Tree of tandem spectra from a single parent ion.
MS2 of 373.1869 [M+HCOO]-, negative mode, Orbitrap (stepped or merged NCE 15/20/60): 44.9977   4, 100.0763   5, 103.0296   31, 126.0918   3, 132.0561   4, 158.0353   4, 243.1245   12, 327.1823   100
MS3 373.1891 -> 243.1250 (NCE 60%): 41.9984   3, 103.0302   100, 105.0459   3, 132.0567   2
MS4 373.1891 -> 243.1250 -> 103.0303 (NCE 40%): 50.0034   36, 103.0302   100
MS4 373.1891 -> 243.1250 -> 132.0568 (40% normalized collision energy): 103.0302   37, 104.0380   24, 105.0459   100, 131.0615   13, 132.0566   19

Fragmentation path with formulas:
C19H25N4O4- -(C6H10O3)-> C13H15N4O- -(C7H12N2O)-> C6H3N2-
C19H25N4O4- -(C6H10O3)-> C13H15N4O- -(C6H9NO)-> C7H6N3-
formula: C18H24N4O2
smiles: CCC(C)C(=O)N1CCCC(C(=O)NCc2ccnc(C#N)c2)C1
